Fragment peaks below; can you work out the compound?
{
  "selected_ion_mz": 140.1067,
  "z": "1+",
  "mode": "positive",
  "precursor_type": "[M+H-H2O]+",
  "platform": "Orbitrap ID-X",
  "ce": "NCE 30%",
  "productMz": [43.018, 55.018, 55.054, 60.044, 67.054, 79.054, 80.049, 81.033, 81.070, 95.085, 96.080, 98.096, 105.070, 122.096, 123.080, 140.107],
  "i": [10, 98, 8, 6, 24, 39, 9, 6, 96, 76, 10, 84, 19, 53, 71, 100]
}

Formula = C8H15NO2
Name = Gababutin
Smiles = NCC1(CC(=O)O)CCCC1
